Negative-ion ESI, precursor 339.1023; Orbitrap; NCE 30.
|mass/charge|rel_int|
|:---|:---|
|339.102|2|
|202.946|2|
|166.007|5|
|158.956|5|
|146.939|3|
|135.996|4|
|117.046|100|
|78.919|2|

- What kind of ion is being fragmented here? [M-H]-
- How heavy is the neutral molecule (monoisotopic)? 340.1091
- Which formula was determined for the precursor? C18H16ClN4O-
- Annotate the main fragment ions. 166.007 C8H5ClNO-, 117.046 C7H5N2-
- Any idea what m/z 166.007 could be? C8H5ClNO-
- Which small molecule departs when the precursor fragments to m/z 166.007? C10H11N3
- Neutral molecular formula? C18H17ClN4O
- Rings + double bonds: 12
- Which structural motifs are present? urea; benzene ring; imidazole; aryl chloride
- Which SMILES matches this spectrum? O=C(NCc1ccc(Cl)cc1)N1CC(n2cnc3ccccc32)C1
